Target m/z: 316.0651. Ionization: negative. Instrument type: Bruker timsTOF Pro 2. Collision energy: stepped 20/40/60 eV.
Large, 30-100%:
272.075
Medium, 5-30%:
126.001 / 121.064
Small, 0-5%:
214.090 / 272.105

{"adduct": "[M-H]-", "candidate_formulas": "C16H15NO4S (+0.6 ppm), C9H21ClN3O3PS (-1.9 ppm), C9H10ClF2N9 (+2.5 ppm), C10H18Cl2FN3O3 (+4.6 ppm); 56 CHNOPSFCl formulas within 10 ppm", "formula": "C16H15NO4S", "precursor_ion": "C16H14NO4S-", "neutral_losses": "CO2 (carbon dioxide) to 272.075", "smiles": "CC(NC(=O)c1ccc(C(=O)O)s1)C1COc2ccccc21"}
